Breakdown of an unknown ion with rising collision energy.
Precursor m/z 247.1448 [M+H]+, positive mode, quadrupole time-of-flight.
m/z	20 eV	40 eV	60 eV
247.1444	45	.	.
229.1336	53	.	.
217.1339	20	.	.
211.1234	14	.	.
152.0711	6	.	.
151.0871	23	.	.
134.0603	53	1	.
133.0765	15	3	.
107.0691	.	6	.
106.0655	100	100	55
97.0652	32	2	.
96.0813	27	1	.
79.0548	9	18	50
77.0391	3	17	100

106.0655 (C7H8N+) is most intense at low collision energy but is overtaken by 77.0391 (C6H5+) at high collision energy.
Exercise: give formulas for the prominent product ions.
229.1336 C14H17N2O+, 217.1339 C13H17N2O+, 211.1234 C14H15N2+, 151.0871 C8H11N2O+, 134.0603 C8H8NO+, 133.0765 C8H9N2+, 106.0655 C7H8N+, 97.0652 C6H9O+
Write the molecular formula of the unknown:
C14H18N2O2
SMILES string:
C=CC1OCCC1NC(=O)c1cc(CC)ccn1
Any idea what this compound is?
rac-N-[(2R,3S)-2-ethenyloxolan-3-yl]-4-ethylpyridine-2-carboxamide
